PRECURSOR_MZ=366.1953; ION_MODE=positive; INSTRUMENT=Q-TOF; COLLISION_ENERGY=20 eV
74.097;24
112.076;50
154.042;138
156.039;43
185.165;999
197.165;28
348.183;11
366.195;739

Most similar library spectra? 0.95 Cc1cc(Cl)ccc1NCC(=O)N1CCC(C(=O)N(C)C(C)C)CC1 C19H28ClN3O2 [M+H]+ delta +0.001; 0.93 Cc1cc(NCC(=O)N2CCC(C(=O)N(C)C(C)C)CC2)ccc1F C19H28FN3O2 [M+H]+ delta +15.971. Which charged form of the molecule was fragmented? [M+H]+. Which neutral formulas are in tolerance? C14H25F2N5O4 (+1.5 ppm), C19H28ClN3O2 (+2.8 ppm), C14H29Cl2N7 (+5.1 ppm), C16H29ClF5N (-7.8 ppm), C20H23N5O2 (+7.8 ppm); 43 CHNOPSFCl formulas within 10 ppm. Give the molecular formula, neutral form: C19H28ClN3O2. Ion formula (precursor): C19H29ClN3O2+. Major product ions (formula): 185.165 C10H21N2O+; 154.042 C8H9ClN+; 112.076 C6H10NO+. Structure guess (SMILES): CC(C)N(C)C(=O)C1CCN(C(=O)CNc2cc(C)ccc2Cl)CC1.
